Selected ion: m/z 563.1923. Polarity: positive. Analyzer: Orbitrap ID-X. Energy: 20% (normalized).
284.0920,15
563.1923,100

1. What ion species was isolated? [M+H]+
2. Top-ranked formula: C32H26N4O6
3. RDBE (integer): 22
4. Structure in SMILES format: COc1cc2nccc(Oc3ccc(NC(=O)c4cc5c(n(-c6ccccc6)c4=O)CCCC5=O)nc3)c2cc1OC
